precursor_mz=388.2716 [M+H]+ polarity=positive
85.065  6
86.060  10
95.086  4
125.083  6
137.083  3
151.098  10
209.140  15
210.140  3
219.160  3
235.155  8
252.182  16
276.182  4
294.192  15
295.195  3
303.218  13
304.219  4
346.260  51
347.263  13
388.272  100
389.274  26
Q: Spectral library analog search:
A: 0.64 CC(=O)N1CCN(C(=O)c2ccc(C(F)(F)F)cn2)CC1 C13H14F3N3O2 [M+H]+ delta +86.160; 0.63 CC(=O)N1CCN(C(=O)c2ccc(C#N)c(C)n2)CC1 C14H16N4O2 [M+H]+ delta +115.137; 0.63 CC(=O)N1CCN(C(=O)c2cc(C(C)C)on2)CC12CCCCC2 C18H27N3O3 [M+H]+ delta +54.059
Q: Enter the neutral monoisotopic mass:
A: 387.2634
Q: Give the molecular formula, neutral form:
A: C21H33N5O2
Q: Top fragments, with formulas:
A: 346.260 C19H32N5O+; 252.182 C12H22N5O+; 209.140 C10H17N4O+
Q: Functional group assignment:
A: amide, piperazine
Q: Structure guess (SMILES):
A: C1CCC(Cn2c(C3CC3)nnc2N2CCN(C(C)=O)C3(CCCCC3)C2)O1
Q: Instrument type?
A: Bruker timsTOF Pro 2
Q: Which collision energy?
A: 20/40/60 eV combined
Q: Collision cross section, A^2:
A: 195.1
